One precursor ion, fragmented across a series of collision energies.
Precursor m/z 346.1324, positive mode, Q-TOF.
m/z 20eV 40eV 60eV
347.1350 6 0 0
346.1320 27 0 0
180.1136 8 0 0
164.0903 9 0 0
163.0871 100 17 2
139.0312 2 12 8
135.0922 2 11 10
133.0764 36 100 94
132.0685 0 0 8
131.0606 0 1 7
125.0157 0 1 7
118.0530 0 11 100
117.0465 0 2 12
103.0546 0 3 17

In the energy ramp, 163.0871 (C9H11N2O+) starts as the base peak and 118.0530 (C7H6N2+) ends as it.
adduct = [M+H]+
fragments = 163.0871 C9H11N2O+; 139.0312 C8H8Cl+; 135.0922 C8H11N2+; 133.0764 C8H9N2+; 118.0530 C7H6N2+; 103.0546 C8H7+
formula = C18H20ClN3O2
smiles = O=C(CCc1cccc(Cl)c1)NC1(c2ncccn2)CCOCC1
